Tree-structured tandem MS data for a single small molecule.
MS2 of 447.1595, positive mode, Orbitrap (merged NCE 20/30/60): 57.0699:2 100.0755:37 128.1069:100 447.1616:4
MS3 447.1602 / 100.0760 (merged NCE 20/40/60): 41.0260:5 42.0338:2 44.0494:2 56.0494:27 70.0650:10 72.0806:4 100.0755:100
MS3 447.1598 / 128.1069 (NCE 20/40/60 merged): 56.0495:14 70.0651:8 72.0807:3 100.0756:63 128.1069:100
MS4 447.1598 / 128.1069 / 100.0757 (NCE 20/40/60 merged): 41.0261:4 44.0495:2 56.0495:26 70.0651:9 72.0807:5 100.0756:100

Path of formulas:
C22H25ClFN4O3+, minus C17H15ClFN3O2 gives C5H10NO+
C22H25ClFN4O3+, minus C15H11ClFN3O2 gives C7H14NO+, minus C2H4 gives C5H10NO+
What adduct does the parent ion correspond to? [M+H]+
Top-ranked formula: C22H24ClFN4O3
Annotated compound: Gefitinib
Candidate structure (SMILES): COc1cc2ncnc(Nc3ccc(F)c(Cl)c3)c2cc1OCCCN1CCOCC1
